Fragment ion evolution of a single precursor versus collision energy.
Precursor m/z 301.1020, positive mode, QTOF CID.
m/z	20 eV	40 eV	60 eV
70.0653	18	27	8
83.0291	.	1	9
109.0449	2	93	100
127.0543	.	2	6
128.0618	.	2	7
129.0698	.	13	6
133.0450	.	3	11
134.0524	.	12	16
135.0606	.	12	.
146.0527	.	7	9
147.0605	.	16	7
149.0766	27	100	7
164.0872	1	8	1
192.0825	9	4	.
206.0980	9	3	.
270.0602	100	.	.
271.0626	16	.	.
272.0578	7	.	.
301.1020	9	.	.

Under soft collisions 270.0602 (C12H13FNO3S+) leads; under hard collisions 109.0449 (C7H6F+) leads.
{"adduct": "[M+H]+", "formula": "C13H17FN2O3S", "smiles": "C1CC(c2cccc(F)c2)N(C(=O)CS(=O)(=O)NC)C1", "name": "2-[2-(3-fluorophenyl)pyrrolidin-1-yl]-N-methyl-2-oxoethane-1-sulfonamide"}
